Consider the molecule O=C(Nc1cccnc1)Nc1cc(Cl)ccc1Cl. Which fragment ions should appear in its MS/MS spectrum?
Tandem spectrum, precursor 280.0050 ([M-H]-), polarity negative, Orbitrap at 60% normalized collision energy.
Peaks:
{159.9719, 100} = C6H4Cl2N- | {93.0452, 92} = C5H5N2- | {123.9953, 24} = C6H3ClN-
